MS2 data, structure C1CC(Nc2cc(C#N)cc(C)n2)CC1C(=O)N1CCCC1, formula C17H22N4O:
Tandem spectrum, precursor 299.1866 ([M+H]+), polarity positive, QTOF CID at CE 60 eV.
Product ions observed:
(67.0553, 105)  (72.0814, 97)  (90.0344, 385)
(95.0495, 45)  (98.0605, 451)  (117.0450, 999)
(134.0717, 963)  (138.1283, 35)  (146.0715, 92)
(158.0717, 287)  (160.0511, 316)  (171.0785, 39)
(172.0878, 66)
Collision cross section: 174.8
